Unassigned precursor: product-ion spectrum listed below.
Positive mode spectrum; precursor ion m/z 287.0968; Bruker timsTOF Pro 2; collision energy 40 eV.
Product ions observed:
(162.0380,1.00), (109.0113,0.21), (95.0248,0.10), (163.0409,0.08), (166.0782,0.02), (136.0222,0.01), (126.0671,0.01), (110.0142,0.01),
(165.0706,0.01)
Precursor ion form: [M+H]+. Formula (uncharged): C14H14N4OS. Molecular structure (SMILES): CC(c1nc2ccccc2s1)N(C)C(=O)c1cc[nH]n1.
